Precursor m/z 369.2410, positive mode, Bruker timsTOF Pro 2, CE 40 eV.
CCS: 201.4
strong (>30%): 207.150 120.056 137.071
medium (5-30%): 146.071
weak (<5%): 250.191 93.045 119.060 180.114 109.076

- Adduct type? [M+H]+
- Suggest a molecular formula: C20H28N6O
- Resolved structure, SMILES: CC(C)CCn1ncc(C(=O)NC(C)c2nnc3ccccn23)c1C(C)C
